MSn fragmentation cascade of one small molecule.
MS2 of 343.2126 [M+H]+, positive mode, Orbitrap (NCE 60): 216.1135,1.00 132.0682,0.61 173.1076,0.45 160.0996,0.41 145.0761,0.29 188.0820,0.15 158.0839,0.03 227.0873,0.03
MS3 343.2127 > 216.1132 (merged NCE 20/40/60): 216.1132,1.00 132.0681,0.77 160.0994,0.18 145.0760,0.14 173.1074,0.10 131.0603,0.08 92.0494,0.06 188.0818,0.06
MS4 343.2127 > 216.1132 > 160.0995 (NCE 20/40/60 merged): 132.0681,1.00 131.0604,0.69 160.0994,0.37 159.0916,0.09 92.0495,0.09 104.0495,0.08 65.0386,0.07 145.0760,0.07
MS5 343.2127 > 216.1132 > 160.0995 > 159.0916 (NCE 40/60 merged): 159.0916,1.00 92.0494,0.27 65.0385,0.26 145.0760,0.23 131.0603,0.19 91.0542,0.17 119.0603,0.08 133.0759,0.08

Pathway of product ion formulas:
C19H27N4O2+ -(C7H13NO)-> C12H14N3O+ -(C2H2NO)-> C10H12N2+ -(H)-> C10H11N2+
Formula	C19H26N4O2
Name	N-[2-(1-ethyl-1H-1,3-benzodiazol-2-yl)ethyl]-1-oxa-7-azaspiro[3.5]nonane-7-carboxamide
Smiles	CCn1c(CCNC(=O)N2CCC3(CCO3)CC2)nc2ccccc21
